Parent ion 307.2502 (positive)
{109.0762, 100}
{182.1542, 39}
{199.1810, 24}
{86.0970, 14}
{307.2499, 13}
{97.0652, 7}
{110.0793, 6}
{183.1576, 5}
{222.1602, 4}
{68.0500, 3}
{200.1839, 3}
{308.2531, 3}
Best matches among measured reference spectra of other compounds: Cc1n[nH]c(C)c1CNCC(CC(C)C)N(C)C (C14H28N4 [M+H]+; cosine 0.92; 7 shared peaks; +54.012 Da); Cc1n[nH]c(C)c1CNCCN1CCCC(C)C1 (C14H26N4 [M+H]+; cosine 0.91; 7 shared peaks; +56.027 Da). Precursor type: [M+H]+. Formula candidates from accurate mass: C14H31FN4O2 (-0.6 ppm), C16H35ClN2O (-2.8 ppm), C17H30N4O (+3.1 ppm), C16H34O5 (+7.5 ppm), C14H34N4OS (-7.9 ppm); 7 CHNOPSFCl formulas within 10 ppm. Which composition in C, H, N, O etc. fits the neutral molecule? C17H30N4O. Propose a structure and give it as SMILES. Cc1n[nH]c(C)c1CNCC1(N2CCCCC2)CCOCC1. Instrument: Bruker timsTOF Pro 2. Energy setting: 20/40/60 eV combined. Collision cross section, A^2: 171.4.
